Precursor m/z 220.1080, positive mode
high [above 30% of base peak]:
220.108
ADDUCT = [M+H]+
CANDIDATE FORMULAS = C11H13N3O2 (-0.2 ppm), C6H14ClN7 (+3.7 ppm)
FORMULA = C11H13N3O2
INSTRUMENT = Orbitrap ID-X
COLLISION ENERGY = 20% (normalized)
